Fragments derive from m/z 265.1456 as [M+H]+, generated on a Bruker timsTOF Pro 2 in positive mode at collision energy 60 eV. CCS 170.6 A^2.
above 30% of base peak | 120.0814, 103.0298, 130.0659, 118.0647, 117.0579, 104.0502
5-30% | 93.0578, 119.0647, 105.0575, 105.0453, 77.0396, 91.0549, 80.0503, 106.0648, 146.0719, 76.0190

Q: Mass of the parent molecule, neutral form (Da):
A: 264.1375
Q: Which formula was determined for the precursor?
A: C16H17N4+
Q: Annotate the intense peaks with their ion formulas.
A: 130.0659 C9H8N+, 120.0814 C8H10N+, 118.0647 C8H8N+, 117.0579 C8H7N+, 105.0575 C7H7N+, 104.0502 C7H6N+, 103.0298 C6H3N2+, 93.0578 C6H7N+
Q: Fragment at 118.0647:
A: C8H8N+
Q: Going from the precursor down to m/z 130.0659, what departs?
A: C7H9N3
Q: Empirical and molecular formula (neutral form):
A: C16H16N4
Q: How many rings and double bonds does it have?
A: 11
Q: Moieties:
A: aniline nitrogen; nitrile; pyridine; piperidine
Q: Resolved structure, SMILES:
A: N#Cc1ccc(N2CCCC(c3ccncc3)C2)nc1
